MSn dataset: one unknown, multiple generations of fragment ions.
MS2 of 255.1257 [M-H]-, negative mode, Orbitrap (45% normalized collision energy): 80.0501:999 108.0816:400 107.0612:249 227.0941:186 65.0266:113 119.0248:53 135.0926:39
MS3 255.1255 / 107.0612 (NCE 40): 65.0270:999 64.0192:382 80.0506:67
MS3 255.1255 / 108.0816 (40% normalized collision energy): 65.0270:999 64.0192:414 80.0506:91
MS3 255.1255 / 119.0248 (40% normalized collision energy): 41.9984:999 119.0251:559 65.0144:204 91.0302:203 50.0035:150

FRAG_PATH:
C14H15N4O-, minus C8H8N2O gives C6H7N2-
C14H15N4O-, minus C8H12N2 gives C6H3N2O-
FORMULA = C14H16N4O
SMILES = Cn1ncc(C2CCC2)c1C(=O)Nc1ccncc1
